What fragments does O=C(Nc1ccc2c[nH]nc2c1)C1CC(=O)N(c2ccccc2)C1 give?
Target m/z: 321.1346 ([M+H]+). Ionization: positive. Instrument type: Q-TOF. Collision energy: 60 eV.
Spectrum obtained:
[
106.066 1.00
77.039 0.49
134.072 0.38
79.055 0.20
188.083 0.11
117.045 0.08
135.056 0.08
104.050 0.05
]
